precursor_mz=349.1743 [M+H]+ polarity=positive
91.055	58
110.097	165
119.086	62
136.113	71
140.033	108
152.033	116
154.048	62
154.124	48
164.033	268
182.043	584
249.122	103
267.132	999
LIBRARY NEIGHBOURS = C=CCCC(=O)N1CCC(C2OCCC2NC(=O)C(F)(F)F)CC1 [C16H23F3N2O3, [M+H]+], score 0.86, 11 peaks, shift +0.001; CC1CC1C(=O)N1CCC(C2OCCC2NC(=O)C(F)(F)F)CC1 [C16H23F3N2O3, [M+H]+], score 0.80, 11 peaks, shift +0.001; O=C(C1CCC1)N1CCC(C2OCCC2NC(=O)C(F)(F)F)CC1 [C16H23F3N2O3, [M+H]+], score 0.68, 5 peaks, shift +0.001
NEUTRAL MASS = 348.1661
CANDIDATE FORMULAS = C18H27ClF2O2 (+0.7 ppm), C16H23F3N2O3 (+2.7 ppm), C21H26ClFO (+4.0 ppm), C24H22F2 (-5.6 ppm), C14H23ClF2N6 (+8.5 ppm); 56 CHNOPSFCl formulas within 10 ppm
FORMULA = C16H23F3N2O3
PRECURSOR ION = C16H24F3N2O3+
FRAGMENTS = 267.132 C11H18F3N2O2+; 182.043 C6H7F3NO2+; 164.033 C6H5F3NO+; 152.033 C5H5F3NO+; 110.097 C7H12N+
SMILES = O=C(CC1CC1)N1CCC(C2OCCC2NC(=O)C(F)(F)F)CC1
NAME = rac-N-[(2R,3S)-2-[1-(2-cyclopropylacetyl)piperidin-4-yl]oxolan-3-yl]-2,2,2-trifluoroacetamide
INSTRUMENT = Bruker timsTOF Pro 2
COLLISION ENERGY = 40 eV
CCS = 174.7
